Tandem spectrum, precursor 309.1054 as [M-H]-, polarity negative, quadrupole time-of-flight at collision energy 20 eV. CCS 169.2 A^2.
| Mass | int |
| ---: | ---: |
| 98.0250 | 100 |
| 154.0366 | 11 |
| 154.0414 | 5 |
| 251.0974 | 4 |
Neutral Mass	310.1129
Candidate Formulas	C15H16F2N2O3 (-0.7 ppm), C16H20FO3P (-2.4 ppm), C21H14N2O (+6.7 ppm), C15H19FN2O2S (-7.9 ppm), C15H16F6 (-9.5 ppm); 45 CHNOPSFCl formulas within 10 ppm
Formula	C15H16F2N2O3
Smiles	CCC(NC(=O)COc1cc(C)on1)c1cc(F)ccc1F
